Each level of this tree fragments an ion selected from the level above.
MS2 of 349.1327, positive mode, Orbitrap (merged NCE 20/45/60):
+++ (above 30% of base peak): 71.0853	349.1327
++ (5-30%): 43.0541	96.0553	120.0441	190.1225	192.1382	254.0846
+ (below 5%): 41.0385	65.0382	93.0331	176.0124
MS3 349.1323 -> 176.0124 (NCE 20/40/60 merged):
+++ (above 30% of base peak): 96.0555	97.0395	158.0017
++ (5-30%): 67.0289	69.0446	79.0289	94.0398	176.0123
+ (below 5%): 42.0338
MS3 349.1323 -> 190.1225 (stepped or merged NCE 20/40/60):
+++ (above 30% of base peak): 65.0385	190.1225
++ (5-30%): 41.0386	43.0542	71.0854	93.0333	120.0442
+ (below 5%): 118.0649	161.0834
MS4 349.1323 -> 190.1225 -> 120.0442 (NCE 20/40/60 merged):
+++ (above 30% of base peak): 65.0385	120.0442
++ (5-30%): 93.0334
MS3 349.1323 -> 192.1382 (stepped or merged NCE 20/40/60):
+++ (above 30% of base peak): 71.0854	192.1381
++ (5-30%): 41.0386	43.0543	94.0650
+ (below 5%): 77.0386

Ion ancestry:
C16H21N4O3S+ -(C4H5N3O2S)-> C12H16NO+ -(C5H10)-> C7H6NO+
C16H21N4O3S+ -(C4H3N3O2S)-> C12H18NO+
ADDUCT: [M+H]+
FORMULA: C16H20N4O3S
SMILES: c1ccnc(NS(=O)(=O)c2ccc(NC(=O)C(C)(C)CC)cc2)n1
